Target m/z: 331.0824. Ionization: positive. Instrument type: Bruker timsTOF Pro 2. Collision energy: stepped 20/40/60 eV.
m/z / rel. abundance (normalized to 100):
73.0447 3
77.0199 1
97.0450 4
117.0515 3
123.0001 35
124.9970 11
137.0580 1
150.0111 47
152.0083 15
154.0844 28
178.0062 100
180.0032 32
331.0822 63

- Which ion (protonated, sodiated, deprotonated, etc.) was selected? [M+H]+
- Which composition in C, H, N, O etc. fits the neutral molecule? C15H14ClF3N2O
- Best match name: 3-chloro-2-[3-(3,3,3-trifluoropropyl)azetidine-1-carbonyl]-1H-indole
- Top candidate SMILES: O=C(c1[nH]c2ccccc2c1Cl)N1CC(CCC(F)(F)F)C1
